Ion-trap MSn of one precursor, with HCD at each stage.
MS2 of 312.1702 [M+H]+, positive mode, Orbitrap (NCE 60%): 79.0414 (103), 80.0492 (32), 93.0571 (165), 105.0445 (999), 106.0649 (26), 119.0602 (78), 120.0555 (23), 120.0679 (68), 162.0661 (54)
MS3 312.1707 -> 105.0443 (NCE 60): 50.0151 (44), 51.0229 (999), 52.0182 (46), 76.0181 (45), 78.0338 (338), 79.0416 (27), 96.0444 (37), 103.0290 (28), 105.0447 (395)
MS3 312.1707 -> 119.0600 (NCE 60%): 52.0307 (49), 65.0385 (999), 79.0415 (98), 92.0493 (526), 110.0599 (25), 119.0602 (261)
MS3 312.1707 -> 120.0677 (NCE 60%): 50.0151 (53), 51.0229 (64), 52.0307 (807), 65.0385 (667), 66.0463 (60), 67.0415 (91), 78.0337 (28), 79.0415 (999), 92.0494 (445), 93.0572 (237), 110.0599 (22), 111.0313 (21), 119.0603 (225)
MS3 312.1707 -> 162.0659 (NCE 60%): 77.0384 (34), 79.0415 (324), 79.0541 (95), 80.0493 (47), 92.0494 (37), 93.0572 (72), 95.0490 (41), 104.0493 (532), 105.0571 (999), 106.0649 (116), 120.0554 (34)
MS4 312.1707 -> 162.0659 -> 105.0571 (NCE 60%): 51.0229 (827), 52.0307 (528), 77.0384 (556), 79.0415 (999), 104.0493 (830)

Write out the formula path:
C18H22N3O2+ -(C12H17NO2)-> C6H5N2+
C18H22N3O2+ -(C10H14O)-> C8H8N3O+ -(CHN2O)-> C7H7N+
FORMULA: C18H21N3O2
SMILES: CC(C)(C)c1ccccc1OCC(=O)NN=Cc1ccncc1
